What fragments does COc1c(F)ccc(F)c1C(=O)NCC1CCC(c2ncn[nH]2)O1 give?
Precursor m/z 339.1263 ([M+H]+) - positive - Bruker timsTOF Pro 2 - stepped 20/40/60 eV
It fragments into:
dominant, >30%:
156.002, 171.026, 339.127
intermediate, 5-30%:
128.008, 134.072, 152.083, 321.117
